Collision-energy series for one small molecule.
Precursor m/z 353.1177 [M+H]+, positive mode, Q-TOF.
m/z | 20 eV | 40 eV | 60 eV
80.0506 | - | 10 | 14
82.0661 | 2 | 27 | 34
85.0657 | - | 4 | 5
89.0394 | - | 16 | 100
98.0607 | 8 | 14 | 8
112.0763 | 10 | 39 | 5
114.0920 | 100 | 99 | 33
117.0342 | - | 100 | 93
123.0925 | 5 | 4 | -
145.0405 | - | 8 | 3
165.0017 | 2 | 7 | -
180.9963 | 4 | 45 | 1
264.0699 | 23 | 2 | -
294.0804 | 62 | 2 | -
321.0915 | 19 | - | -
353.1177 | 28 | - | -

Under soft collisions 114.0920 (C6H12NO+) leads; under hard collisions 89.0394 (C7H5+) leads.
Formula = C16H20N2O5S
Smiles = CNC(=O)C1(COC)CCCN1S(=O)(=O)c1cccc2ccoc12
